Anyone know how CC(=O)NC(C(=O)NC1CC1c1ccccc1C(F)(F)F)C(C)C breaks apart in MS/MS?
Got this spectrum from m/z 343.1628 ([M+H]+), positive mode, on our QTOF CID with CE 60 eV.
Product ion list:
> 30 %:
72.0807 [C4H10N+]; 165.0511 [C10H7F2+]
5–30 %:
105.0711; 115.0547 [C9H7+]; 116.0623 [C9H8+]; 142.0661; 145.0450 [C10H6F+]; 164.0435 [C10H6F2+]
CCS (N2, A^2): 176.6
